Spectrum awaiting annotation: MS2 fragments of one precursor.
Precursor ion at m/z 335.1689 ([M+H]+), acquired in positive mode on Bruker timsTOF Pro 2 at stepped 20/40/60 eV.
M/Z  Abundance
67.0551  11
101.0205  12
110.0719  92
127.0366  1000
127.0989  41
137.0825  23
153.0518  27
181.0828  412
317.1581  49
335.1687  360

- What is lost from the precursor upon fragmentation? H2O (water) to 317.1581
- What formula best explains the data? C17H20F2N4O
- Substructures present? amide, benzene ring, aryl fluoride
- Proposed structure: CCc1nc(CNC(=O)C2(c3cc(F)cc(F)c3)CCCC2)n[nH]1
- Name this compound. 1-(3,5-difluorophenyl)-N-[(5-ethyl-1H-1,2,4-triazol-3-yl)methyl]cyclopentane-1-carboxamide
